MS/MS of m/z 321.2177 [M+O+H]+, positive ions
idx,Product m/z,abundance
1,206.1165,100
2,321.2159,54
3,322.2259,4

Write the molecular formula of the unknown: C18H28N2O2
Major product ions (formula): 206.1165 C12H16NO2+
2D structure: COc1cc(C(=O)NCCCN2CCCCC2C)ccc1C
MS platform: Bruker timsTOF Pro 2
Collision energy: 20 eV
CCS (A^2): 181.0
